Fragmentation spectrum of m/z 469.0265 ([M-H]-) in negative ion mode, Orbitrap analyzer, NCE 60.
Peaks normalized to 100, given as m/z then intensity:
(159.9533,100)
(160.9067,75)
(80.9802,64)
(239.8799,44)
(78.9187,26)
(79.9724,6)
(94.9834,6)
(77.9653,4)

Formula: C19H23BrN2O3S2
Smiles: Cc1ccccc1CNC(=O)C1(C)CCN(S(=O)(=O)c2ccc(Br)s2)CC1
Name: 1-[(5-BROMOTHIOPHEN-2-YL)SULFONYL]-4-METHYL-N-[(2-METHYLPHENYL)METHYL]PIPERIDINE-4-CARBOXAMIDE
